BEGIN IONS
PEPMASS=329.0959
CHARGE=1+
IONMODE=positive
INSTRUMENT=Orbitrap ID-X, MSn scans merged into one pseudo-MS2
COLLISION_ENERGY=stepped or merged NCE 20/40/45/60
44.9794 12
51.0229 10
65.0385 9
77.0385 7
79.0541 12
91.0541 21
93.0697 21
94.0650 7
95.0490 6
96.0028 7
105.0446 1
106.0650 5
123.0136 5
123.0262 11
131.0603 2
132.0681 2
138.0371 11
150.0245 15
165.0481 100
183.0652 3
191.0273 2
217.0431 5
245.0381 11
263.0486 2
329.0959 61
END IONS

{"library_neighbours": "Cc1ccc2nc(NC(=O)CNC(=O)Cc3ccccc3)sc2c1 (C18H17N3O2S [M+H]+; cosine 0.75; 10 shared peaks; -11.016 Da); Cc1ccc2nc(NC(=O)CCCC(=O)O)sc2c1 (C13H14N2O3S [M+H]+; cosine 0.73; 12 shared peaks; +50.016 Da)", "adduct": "[M+H]+", "neutral_mass": "328.0882", "formula": "C17H16N2O3S", "groups": "lactone; amide; benzene ring; thiazole", "smiles": "Cc1ccc2nc(NC(=O)C3C4CC5OC(=O)C3C5C4)sc2c1", "name": "N-(6-methyl-1,3-benzothiazol-2-yl)-2-oxohexahydro-2H-3,5-methanocyclopenta[b]furan-7-carboxamide"}
